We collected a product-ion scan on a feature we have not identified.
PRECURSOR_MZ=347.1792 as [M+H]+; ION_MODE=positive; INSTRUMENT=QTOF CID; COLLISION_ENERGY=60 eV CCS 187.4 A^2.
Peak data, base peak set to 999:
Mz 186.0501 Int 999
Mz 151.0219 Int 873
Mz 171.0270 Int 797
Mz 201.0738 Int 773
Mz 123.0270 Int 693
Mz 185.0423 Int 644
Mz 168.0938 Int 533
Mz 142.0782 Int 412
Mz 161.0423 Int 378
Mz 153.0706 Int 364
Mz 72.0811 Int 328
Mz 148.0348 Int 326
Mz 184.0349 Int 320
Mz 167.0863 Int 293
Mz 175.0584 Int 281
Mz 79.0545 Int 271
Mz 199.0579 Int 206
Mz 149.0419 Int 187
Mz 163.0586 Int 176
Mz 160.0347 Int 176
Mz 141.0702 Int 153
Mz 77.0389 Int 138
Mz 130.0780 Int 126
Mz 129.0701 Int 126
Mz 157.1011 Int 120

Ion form [M+H]+; neutral M computed as 347.1792 - 1.0073 = 346.1719.
Candidates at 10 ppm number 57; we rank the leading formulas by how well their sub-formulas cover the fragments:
C19H26N2O2S +1.2 ppm, 100%
C12H23FN8OS +5.7 ppm, 80%
C21H24F2O2 -7.3 ppm, 80%
C11H22N8O5 +1.8 ppm, 79%
Annotation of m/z 151.0219 as C8H7OS+ requires C19H26N2O2S; C21H24F2O2 cannot supply it.
Looks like C19H26N2O2S is the answer: fragments fit, +1.2 ppm, RDBE 8.
Candidate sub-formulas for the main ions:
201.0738 C13H13S+, loss of C6H14N2O2
186.0501 C12H10S+, loss of C7H17N2O2
185.0423 C12H9S+, loss of C7H18N2O2
171.0270 C11H7S+, loss of C8H20N2O2
161.0423 C10H9S+, loss of C9H18N2O2
151.0219 C8H7OS+, loss of C11H20N2O
148.0348 C9H8S+, loss of C10H19N2O2
123.0270 C7H7S+, loss of C12H20N2O2
72.0811 C4H10N+, loss of C15H17NO2S
Pieces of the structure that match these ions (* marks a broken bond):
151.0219 *Sc1ccc(C)cc1C(*)=O
123.0270 *Sc1ccc(C)cc1*
72.0811 *N1CCCC1
The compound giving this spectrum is 2-(cyclopentylsulfanyl)-5-methyl-N-[2-oxo-2-(pyrrolidin-1-yl)ethyl]benzamide, C19H26N2O2S, SMILES Cc1ccc(SC2CCCC2)c(C(=O)NCC(=O)N2CCCC2)c1.
